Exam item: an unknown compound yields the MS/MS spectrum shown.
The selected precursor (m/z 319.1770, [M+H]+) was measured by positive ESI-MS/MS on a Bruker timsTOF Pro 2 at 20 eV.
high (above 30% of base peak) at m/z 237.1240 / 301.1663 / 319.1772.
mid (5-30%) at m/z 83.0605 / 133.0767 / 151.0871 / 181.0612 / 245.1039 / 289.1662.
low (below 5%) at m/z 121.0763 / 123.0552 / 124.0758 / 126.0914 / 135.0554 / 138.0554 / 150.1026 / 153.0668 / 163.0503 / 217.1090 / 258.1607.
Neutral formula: C16H22N4O3
Report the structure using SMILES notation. CCC(C)c1cc(C(=O)NC2CCOC2c2cnn(C)c2)on1
State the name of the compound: 3-(butan-2-yl)-N-[(2R,3S)-2-(1-methyl-1H-pyrazol-4-yl)oxolan-3-yl]-1,2-oxazole-5-carboxamide
